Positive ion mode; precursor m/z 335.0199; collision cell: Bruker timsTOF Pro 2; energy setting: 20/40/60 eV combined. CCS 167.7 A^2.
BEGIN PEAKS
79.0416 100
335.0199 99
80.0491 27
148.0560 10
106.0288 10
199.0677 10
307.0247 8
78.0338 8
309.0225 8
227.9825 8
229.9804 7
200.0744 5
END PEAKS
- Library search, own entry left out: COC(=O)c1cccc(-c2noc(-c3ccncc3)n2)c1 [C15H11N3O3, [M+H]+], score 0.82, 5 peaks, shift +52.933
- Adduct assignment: [M+H]+
- What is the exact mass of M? 334.0117
- Write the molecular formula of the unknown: C15H12BrFN2O
- Major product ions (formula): 199.0677 C12H8FN2+; 148.0560 C9H7FN+; 106.0288 C6H4NO+; 80.0491 C5H6N+; 79.0416 C5H5N+
- Neutral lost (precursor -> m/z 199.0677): C3H5BrO
- Can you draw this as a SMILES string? O=C(c1ccncc1)N1CCCc2c(F)cc(Br)cc21
